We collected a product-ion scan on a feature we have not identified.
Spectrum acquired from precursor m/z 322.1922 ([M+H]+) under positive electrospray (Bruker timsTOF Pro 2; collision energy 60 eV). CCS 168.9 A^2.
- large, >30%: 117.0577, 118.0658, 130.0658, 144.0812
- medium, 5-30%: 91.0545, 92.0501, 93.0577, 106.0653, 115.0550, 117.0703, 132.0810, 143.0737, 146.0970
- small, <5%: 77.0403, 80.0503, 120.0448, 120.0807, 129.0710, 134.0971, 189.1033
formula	C20H23N3O
smiles	O=C(NC1CC1c1ccccc1)N1CCC(Cc2ccncc2)C1
name	N-(2-phenylcyclopropyl)-3-[(pyridin-4-yl)methyl]pyrrolidine-1-carboxamide
